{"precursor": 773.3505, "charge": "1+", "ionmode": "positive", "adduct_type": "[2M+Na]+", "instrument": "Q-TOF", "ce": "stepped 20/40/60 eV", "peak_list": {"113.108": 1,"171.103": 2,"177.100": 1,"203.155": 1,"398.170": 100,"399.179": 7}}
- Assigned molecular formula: C19H25N3O5
- Degree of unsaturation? 9
- Key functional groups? amide; methoxy; benzene ring; pyrrolidine
- Molecule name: N-cyclopropyl-1-{2-[(3,4-dimethoxyphenyl)formamido]acetyl}pyrrolidine-2-carboxamide
- Proposed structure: COc1ccc(C(=O)NCC(=O)N2CCCC2C(=O)NC2CC2)cc1OC
